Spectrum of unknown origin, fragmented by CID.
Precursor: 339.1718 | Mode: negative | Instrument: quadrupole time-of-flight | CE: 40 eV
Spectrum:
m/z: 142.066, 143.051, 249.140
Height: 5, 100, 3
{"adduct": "[M-H]-", "formula": "C20H24N2O3", "smiles": "CC(Oc1cccc2ccccc12)C(=O)NC1CCCC(C(N)=O)C1"}
